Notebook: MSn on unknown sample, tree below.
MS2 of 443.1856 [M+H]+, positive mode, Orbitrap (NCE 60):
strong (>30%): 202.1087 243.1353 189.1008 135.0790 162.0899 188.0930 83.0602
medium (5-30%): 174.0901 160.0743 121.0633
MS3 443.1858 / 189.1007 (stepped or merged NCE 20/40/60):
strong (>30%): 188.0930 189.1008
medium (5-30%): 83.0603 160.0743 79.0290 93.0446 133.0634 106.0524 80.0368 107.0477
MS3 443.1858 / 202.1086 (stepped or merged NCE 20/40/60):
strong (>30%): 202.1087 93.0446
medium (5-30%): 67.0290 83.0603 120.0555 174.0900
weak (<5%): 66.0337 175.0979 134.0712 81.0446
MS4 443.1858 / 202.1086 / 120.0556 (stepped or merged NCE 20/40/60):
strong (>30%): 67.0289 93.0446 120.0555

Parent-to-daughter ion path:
C21H27N6O3S+, minus C12H16NO3S gives C9H11N5+
C21H27N6O3S+, minus C11H15NO3S gives C10H12N5+, minus C4H6N2 gives C6H6N3+
Suggest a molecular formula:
C21H26N6O3S
Structure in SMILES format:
COc1cc(S(=O)(=O)N2CCN(c3cc(-n4ccnc4C)ncn3)CC2)c(C)cc1C
